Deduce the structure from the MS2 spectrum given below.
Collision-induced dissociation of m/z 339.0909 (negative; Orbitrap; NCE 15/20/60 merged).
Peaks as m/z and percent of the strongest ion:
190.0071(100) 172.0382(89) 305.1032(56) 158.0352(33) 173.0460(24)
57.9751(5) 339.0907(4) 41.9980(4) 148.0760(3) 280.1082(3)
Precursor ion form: [M-H]-. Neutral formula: C17H16N4O2S. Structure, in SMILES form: CCc1ccc(C(=O)NC(=S)Nc2ccc3[nH]c(=O)[nH]c3c2)cc1.
